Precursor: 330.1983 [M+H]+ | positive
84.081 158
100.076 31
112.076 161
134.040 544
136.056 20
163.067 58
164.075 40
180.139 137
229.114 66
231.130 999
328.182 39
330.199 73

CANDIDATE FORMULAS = C19H24FN3O (+2.1 ppm), C11H23N9O3 (-4.1 ppm), C14H30F2NO3P (-6.4 ppm), C10H28ClN7O3 (-9.7 ppm); 24 CHNOPSFCl formulas within 10 ppm
FORMULA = C19H24FN3O
FRAGMENTS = 231.130 C14H16FN2+, 134.040 C8H5FN+, 112.076 C6H10NO+
DIAGNOSTIC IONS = 84.081 = tetrahydropyridinium (piperidine type)
RDBE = 9
SMILES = N#Cc1cc(F)ccc1CN1CCC(CN2CCCCC2=O)CC1
INSTRUMENT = Bruker timsTOF Pro 2
COLLISION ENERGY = 40 eV
CCS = 176.1
